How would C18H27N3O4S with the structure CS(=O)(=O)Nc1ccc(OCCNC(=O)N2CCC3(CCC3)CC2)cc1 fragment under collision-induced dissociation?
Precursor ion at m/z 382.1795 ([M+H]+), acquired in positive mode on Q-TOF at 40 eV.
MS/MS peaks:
152.1082 [100] (C9H14NO+) | 109.1021 [48] (C8H13+) | 195.1506 [35] (C11H19N2O+) | 81.0708 [21] (C6H9+) | 167.1191 [14] (C9H15N2O+) | 124.0773 [10] (C7H10NO+) | 107.0866 [9] (C8H11+) | 126.1288 [8] (C8H16N+) | 79.0548 [6] (C6H7+) | 95.0867 [6] (C7H11+) | 67.0550 [4] (C5H7+)
CCS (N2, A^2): 187.2
